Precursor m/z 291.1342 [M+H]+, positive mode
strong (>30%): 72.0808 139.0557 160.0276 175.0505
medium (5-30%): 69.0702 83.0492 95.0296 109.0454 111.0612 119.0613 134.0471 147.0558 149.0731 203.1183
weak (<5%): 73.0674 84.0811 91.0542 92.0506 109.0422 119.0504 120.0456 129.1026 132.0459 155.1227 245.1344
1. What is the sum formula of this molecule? C15H18N2O4
2. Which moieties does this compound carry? carboxylic acid, amide, methoxy, nitrile, benzene ring
3. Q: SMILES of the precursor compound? COc1ccc(C#N)cc1NC(=O)CC(C)(C)CC(=O)O
4. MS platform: Bruker timsTOF Pro 2
5. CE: 40 eV
6. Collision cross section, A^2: 172.8
